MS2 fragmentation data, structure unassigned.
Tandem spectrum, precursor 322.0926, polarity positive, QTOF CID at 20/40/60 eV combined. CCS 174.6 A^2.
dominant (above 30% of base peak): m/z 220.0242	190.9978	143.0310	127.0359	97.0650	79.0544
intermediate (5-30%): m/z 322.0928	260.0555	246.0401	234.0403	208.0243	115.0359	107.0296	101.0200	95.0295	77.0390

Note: [M+H]+ assumed; M = 322.0926 - 1.0073 = 321.0853 Da.
Mass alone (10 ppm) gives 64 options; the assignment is C13H17F2NO4S, error +2.1 ppm, RDBE 5.
Peak-by-peak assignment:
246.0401 C10H10F2NO2S+, loss of C3H8O2
220.0242 C8H8F2NO2S+, loss of C5H10O2
208.0243 C7H8F2NO2S+, loss of C6H10O2
190.9978 C7H5F2O2S+, loss of C6H13NO2
127.0359 C7H5F2+, loss of C6H13NO4S
107.0296 C7H4F+, loss of C6H14FNO4S
97.0650 C6H9O+, loss of C7H9F2NO3S
79.0544 C6H7+, loss of C7H11F2NO4S
77.0390 C6H5+, loss of C7H13F2NO4S; phenyl
Spectrum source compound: Cc1cc(F)c(S(=O)(=O)NCC2CCC(CO)O2)c(F)c1, C13H17F2NO4S.
